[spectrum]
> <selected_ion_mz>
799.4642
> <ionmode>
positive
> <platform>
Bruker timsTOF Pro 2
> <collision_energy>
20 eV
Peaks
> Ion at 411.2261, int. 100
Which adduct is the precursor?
[2M+Na]+
Give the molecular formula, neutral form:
C22H32N2O4
Index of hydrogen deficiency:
8
